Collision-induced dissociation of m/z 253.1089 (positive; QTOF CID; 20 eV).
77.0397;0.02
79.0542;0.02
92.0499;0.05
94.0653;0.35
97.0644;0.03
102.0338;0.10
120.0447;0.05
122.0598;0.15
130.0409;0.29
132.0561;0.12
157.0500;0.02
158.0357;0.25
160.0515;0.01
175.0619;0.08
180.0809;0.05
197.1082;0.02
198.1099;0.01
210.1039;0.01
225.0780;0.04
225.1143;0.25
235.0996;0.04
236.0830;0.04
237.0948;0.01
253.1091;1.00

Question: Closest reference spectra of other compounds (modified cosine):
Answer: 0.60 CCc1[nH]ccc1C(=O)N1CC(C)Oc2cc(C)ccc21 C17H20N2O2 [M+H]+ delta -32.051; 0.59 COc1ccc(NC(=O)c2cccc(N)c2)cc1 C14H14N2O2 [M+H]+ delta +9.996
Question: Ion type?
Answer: [M+H-H2O]+
Question: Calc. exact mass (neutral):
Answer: 270.1117
Question: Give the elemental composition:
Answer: C14H14N4O2
Question: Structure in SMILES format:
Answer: O=C(c1nnc2ccccc2n1)N1CC(O)C2(CC2)C1
